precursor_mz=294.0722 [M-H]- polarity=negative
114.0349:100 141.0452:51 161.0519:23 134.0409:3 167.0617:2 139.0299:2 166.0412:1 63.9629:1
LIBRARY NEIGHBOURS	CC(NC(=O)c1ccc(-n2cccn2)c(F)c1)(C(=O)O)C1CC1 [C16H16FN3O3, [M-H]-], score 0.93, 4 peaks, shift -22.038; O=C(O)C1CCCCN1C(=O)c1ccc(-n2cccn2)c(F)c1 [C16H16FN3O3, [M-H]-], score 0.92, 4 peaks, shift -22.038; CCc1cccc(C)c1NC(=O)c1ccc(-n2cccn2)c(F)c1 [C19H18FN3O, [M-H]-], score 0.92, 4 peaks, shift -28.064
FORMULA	C13H14FN3O2S
PRECURSOR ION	C13H13FN3O2S-
SMILES	CC1(NS(=O)(=O)c2ccc(-n3cccn3)c(F)c2)CC1
INSTRUMENT	Bruker timsTOF Pro 2
COLLISION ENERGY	60 eV
CCS	165.5
